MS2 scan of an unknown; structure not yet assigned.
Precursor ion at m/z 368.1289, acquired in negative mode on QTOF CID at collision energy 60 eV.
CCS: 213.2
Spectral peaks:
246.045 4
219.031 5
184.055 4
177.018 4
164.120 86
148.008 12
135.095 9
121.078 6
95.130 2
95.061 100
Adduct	[M-H]-
Formula	C19H20ClN5O
Smiles	[nH]1cc(C(=O)N2CCCC(c3cc(C)n[nH]3)C2)c(-c2cccc(Cl)c2)n1
